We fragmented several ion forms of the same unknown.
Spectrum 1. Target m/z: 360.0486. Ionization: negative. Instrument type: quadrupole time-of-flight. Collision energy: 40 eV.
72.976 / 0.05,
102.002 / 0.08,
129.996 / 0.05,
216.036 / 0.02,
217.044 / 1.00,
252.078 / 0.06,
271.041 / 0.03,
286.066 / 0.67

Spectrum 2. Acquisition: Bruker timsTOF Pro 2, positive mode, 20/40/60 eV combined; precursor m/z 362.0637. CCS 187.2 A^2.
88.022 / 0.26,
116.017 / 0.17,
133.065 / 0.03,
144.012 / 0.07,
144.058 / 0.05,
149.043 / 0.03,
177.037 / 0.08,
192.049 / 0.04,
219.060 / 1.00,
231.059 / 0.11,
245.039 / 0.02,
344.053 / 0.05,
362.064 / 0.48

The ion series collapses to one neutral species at 361.0559 from 360.0486 as [M-H]-, 361.0564 from 362.0637 as [M+H]+.
{"formula": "C16H15N3O3S2", "fragments": "from the [M+H]+ precursor, 231.059 C12H11N2OS+; 219.060 C11H11N2OS+; 144.012 C5H6NO2S+; 116.017 C4H6NOS+; 88.022 C3H6NS+", "smiles": "O=C(CN1CSCC1=O)Nc1nc(-c2ccc3c(c2)CCO3)cs1", "name": "N-[4-(2,3-dihydro-1-benzofuran-5-yl)-1,3-thiazol-2-yl]-2-(4-oxo-1,3-thiazolidin-3-yl)acetamide"}
